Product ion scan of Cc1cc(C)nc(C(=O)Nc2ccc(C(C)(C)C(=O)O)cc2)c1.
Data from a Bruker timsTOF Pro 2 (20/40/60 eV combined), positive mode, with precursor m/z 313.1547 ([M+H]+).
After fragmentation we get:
77.0397   18 [C6H5+]
79.0553   16 [C6H7+]
106.0661   76 [C7H8N+]
115.0552   2 [C9H7+]
117.0709   2 [C9H9+]
118.0784   3 [C9H10+]
124.0765   4
134.0857   31
250.1469   3
267.1501   2 [C17H19N2O+]
295.1451   46 [C18H19N2O2+]
313.1554   100 [C18H21N2O3+]
